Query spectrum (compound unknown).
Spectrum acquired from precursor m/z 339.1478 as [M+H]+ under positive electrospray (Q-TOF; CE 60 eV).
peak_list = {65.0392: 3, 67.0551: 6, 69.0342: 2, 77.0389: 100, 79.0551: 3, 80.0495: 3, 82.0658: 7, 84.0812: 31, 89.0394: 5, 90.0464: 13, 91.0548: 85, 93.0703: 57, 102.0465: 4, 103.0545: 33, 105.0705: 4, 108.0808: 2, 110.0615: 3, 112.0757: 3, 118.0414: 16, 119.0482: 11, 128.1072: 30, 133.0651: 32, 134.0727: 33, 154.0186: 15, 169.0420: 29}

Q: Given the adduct [M+H]+, what is the neutral mass? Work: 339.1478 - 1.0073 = 338.1405 Da.
How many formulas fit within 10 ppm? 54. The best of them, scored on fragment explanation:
C15H22N4O3S -2.2 ppm, 100%
C17H23ClN2O3 +2.4 ppm, 98%
C15H19FN4O4 +4.4 ppm, 100%
C11H18N10OS +5.8 ppm, 100%
Tie-break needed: C17H23ClN2O3 = C15H22N4O3S on fragment coverage. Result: C17H23ClN2O3 (+2.4 ppm, RDBE 7).
The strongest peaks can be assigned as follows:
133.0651 C9H9O+, loss of C8H15ClN2O2
128.1072 C7H14NO+, loss of C10H10ClNO2
103.0545 C8H7+, loss of C9H17ClN2O3
93.0703 C7H9+, loss of C10H15ClN2O3
91.0548 C7H7+, loss of C10H17ClN2O3; benzyl/tropylium
84.0812 C5H10N+, loss of C12H14ClNO3; tetrahydropyridinium (piperidine type)
77.0389 C6H5+, loss of C11H19ClN2O3; phenyl
These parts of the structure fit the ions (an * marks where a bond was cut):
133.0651 *CCc1ccc(OC)cc1*
128.1072 *N1C2CCC1CC(O)C2
The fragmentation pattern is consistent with COc1ccc(CCNC(=O)N2C3CCC2CC(O)C3)c(Cl)c1, formula C17H23ClN2O3.
Note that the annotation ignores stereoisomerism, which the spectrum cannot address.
